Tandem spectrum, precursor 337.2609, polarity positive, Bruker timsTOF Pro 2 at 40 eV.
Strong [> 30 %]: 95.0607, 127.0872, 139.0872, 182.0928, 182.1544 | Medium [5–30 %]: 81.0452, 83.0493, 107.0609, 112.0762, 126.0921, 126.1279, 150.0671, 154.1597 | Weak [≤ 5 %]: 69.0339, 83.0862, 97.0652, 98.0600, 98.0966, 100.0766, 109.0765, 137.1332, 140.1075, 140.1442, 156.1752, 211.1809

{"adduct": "[M+H]+", "formula": "C18H32N4O2", "name": "N-{[1-(2-methoxyethyl)-1H-pyrazol-4-yl]methyl}-3,3,5,5-tetramethylazepane-1-carboxamide", "smiles": "COCCn1cc(CNC(=O)N2CCC(C)(C)CC(C)(C)C2)cn1"}
